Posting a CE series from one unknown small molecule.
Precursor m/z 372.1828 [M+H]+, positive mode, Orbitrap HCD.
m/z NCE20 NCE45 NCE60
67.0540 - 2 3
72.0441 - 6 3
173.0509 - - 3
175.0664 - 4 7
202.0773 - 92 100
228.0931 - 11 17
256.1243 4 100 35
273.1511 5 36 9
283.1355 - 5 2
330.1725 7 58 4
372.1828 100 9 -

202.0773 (C11H9FN3+) becomes the base peak at high energy, while 372.1828 (C19H23FN5O2+) holds that role at low energy.
formula: C19H22FN5O2
smiles: CC(=O)NCC(=O)NC1CCN(c2ccc(-c3cccc(F)c3)nn2)CC1
